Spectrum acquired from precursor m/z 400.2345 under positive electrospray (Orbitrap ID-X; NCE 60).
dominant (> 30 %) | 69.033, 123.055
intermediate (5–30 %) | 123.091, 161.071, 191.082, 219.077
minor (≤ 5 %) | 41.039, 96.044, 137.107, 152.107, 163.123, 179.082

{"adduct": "[M+H]+", "formula": "C21H29N5O3", "smiles": "Cc1nn(C)c(C)c1CCCN(C)C(=O)COc1ccc(NC(=O)C2CC2)cn1", "name": "N-[6-({METHYL[3-(1,3,5-TRIMETHYL-1H-PYRAZOL-4-YL)PROPYL]CARBAMOYL}METHOXY)PYRIDIN-3-YL]CYCLOPROPANECARBOXAMIDE"}
